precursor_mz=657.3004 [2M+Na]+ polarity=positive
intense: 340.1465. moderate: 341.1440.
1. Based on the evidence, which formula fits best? C17H23N3OS
2. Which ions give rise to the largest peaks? 340.1465 C17H23N3NaOS+
3. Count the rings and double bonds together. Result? 8
4. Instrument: Bruker timsTOF Pro 2
5. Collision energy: 20/40/60 eV combined
6. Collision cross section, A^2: 257.5
